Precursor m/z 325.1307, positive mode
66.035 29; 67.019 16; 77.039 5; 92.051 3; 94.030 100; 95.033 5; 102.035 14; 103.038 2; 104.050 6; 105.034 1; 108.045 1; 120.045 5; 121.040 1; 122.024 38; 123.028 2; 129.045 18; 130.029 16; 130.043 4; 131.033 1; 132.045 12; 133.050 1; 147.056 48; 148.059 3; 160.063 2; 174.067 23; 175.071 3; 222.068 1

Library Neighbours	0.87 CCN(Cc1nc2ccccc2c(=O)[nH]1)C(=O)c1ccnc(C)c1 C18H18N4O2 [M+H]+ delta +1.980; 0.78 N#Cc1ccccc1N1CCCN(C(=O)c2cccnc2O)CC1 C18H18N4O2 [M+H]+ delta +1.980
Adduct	[M+H]+
Formula	C17H16N4O3
Diagnostic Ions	77.039 = phenyl
Smiles	CCN(Cc1nc2ccccc2c(=O)[nH]1)C(=O)c1cc[nH]c(=O)c1
Name	N-ethyl-2-oxo-N-[(4-oxo-3,4-dihydroquinazolin-2-yl)methyl]-1,2-dihydropyridine-4-carboxamide
Instrument	Bruker timsTOF Pro 2
Collision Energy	60 eV
